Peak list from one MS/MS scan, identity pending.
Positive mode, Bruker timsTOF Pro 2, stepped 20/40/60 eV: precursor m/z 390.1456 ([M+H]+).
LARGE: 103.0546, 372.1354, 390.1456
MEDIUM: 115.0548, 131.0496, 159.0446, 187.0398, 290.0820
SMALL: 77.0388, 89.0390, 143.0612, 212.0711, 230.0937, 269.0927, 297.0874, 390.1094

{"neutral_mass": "389.1376", "precursor_ion": "C22H20N3O4+", "fragments": "372.1354 C22H18N3O3+; 187.0398 C11H7O3+; 159.0446 C10H7O2+; 143.0612 C9H7N2+; 131.0496 C9H7O+; 115.0548 C9H7+; 103.0546 C8H7+", "neutral_losses": "H2O (water) to 372.1354", "diagnostic_ions": "77.0388 = phenyl", "formula": "C22H19N3O4", "rdbe": "15", "groups": "amide, benzene ring, pyrazole", "smiles": "c1(-n2c(=O)c(NC(=O)c3cc(=O)c4ccc(C)cc4o3)c(C)n2C)ccccc1"}
